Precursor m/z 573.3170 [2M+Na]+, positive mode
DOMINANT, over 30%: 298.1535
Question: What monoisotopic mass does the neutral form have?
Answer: 275.1634
Question: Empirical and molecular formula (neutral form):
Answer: C15H21N3O2
Question: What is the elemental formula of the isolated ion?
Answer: C30H42N6NaO4+
Question: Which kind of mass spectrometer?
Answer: Bruker timsTOF Pro 2
Question: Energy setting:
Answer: stepped 20/40/60 eV
Question: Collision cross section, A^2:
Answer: 233.5
